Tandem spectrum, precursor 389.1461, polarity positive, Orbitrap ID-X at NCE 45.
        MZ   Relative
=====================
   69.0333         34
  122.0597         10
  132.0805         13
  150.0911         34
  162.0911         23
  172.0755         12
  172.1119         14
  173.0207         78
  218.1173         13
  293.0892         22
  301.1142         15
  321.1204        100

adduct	[M+H]+
neutral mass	388.1399
formula	C21H19F3N2O2
fragments	321.1204 C17H16F3N2O+; 301.1142 C17H15F2N2O+; 293.0892 C15H12F3N2O+; 173.0207 C8H4F3O+; 172.1119 C12H14N+; 162.0911 C10H12NO+; 132.0805 C9H10N+; 69.0333 C4H5O+
smiles	O=C(Nc1ccc2c(c1)N(C(=O)C1CC1)CCC2)c1ccc(C(F)(F)F)cc1
